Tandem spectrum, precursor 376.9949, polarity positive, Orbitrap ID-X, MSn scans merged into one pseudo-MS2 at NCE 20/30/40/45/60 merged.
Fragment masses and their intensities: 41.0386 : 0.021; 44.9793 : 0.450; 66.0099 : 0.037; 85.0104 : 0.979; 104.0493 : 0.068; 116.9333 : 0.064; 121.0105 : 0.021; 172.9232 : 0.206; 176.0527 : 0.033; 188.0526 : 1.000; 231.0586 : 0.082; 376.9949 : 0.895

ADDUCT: [M+H]+
FORMULA: C16H13BrN2O2S
SMILES: O=C(NCCc1csc(-c2ccccc2)n1)c1ccc(Br)o1
